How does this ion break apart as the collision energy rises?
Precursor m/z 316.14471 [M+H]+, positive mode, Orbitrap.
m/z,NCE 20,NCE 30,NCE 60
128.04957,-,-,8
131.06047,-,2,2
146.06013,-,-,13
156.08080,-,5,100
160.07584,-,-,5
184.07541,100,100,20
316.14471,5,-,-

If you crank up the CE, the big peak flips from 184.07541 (C12H10NO+) to 156.08080 (C11H10N+).
Determine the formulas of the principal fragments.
184.07541 C12H10NO+; 156.08080 C11H10N+
Determine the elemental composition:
C20H17N3O
Translate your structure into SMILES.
O=C(CCc1ccc2ccccc2n1)Nc1cccc2cc[nH]c12
